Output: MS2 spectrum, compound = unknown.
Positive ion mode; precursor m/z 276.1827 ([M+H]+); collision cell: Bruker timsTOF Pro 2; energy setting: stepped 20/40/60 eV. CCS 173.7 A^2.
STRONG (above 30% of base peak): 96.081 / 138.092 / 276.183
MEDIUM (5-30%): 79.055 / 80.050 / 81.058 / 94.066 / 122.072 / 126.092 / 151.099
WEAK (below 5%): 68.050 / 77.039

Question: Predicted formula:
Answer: C14H21N5O
Question: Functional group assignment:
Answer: secondary amine
Question: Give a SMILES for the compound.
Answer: CC(C)(C)c1cnc(CNC2CCc3ncnn3C2)o1
